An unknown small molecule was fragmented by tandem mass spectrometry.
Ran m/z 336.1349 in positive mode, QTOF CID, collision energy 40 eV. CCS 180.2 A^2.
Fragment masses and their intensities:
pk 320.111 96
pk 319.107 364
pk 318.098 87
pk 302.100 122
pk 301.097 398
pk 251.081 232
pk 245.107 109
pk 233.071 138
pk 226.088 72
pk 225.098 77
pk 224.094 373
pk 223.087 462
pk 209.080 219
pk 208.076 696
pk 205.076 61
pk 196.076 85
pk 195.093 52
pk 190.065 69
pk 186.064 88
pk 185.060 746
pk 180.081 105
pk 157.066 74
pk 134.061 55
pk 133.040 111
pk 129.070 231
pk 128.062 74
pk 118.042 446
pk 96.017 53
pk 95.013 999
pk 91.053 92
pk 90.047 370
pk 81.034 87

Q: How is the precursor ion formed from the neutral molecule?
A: [M+H]+
Q: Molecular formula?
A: C19H17N3O3
Q: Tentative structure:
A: NCc1cccc(C(=O)Nc2ccc(NC(=O)c3ccco3)cc2)c1
